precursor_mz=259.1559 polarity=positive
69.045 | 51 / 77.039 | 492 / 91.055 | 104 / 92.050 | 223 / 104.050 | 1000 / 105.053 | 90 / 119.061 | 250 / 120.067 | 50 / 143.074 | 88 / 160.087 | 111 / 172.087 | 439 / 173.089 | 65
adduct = [M+H]+
formula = C14H18N4O
smiles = CCCC(=O)NCCc1nc(-c2ccccc2)n[nH]1
instrument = Bruker timsTOF Pro 2
collision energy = 60 eV
ccs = 161.1
